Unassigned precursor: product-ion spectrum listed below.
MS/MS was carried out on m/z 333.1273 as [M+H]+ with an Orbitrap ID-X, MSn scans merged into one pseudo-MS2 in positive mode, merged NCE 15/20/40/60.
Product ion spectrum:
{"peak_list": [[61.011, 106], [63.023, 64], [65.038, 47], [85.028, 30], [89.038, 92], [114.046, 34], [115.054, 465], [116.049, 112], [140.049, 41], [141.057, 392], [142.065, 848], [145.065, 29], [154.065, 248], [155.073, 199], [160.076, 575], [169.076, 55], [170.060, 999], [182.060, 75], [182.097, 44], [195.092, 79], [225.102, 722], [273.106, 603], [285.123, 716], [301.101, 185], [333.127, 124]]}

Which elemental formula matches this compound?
C17H20N2O3S
Structure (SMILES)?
S(C)CCC(NC(=O)c1cccc(-n2cccc2)c1)C(=O)OC
